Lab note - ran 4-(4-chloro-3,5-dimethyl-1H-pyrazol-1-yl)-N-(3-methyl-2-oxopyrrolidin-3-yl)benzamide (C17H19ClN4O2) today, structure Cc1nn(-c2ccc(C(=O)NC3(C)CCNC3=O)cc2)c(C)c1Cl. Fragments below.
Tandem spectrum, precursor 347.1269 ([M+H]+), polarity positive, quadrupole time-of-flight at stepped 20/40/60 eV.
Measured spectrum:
peak_mz: [347.1269,233.0483,232.0645,205.0515,203.0379,170.0830,169.0759,164.0267,155.0606,142.0723,141.0705,129.0569,128.0500,102.0462,101.0389,98.0602]
I: [7.5,100.0,2.2,12.1,2.2,8.9,10.3,14.1,3.2,3.7,2.4,5.7,7.7,3.0,2.9,4.3]
CCS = 190.7
